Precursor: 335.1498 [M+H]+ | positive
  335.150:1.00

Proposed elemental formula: C19H18N4O2
Instrument: Orbitrap ID-X
CE: 20% (normalized)
